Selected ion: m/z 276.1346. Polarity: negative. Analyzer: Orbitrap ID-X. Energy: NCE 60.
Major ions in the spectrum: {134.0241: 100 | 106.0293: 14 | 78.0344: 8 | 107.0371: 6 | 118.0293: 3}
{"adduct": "[M-H]-", "formula": "C14H19N3O3", "smiles": "NCCOc1ccc(NC(=O)C2CCC(=O)NC2)cc1"}
